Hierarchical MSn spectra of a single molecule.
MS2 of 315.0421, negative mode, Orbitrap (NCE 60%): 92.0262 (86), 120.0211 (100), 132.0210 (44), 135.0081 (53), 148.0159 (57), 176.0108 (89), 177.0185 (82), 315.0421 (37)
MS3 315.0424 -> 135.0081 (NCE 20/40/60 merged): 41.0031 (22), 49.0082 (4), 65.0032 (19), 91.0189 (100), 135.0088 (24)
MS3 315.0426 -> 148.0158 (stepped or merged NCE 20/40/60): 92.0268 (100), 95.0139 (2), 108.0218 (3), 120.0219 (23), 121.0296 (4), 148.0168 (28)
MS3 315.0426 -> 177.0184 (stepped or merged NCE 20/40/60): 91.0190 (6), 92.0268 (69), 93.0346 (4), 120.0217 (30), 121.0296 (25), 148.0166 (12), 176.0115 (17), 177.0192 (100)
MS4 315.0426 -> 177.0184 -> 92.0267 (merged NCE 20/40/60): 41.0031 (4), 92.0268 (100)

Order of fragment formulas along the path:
C17H12ClO4- -(C9H8ClO)-> C8H4O3-
C17H12ClO4- -(C8H7Cl)-> C9H5O4-
Adduct: [M-H]-
Formula: C17H13ClO4
Smiles: Cc1cc(Oc2coc3cc(O)ccc3c2=O)cc(C)c1Cl
